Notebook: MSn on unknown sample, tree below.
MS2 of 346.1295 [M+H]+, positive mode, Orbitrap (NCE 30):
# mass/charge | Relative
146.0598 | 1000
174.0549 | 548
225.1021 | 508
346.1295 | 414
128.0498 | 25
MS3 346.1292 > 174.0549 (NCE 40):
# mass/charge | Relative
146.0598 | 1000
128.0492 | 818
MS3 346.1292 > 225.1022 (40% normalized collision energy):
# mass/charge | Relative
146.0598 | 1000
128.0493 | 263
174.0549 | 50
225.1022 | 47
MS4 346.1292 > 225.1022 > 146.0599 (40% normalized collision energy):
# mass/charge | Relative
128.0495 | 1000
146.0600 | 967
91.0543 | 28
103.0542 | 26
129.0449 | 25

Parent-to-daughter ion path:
C19H16N5O2+ -(C5H3N3O)-> C14H13N2O+
Molecular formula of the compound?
C19H15N5O2
Assigned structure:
c1(C#N)nccnc1OC1CCN(C(=O)c2nccc3ccccc23)C1
